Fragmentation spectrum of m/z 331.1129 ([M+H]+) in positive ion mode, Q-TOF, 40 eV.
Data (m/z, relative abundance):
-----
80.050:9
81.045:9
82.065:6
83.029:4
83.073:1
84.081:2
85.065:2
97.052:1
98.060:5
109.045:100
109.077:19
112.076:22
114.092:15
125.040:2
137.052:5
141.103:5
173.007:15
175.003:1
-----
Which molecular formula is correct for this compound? C14H19FN2O4S
Groups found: amide; methoxy; sulfonamide; benzene ring; pyrrolidine; aryl fluoride
Output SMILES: COCC1(C(N)=O)CCCN1S(=O)(=O)c1ccc(F)cc1C
